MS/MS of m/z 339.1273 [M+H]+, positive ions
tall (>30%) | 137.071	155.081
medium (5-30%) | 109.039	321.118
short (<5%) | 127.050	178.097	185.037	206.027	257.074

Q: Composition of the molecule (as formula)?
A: C18H18N4OS
Q: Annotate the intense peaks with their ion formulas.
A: 321.118 C18H17N4S+, 137.071 C7H9N2O+, 109.039 C5H5N2O+
Q: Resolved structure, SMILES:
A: CCn1nc(C(=O)Nc2nc3c(s2)CCc2ccccc2-3)cc1C
Q: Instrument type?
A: Orbitrap ID-X
Q: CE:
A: 45% (normalized)
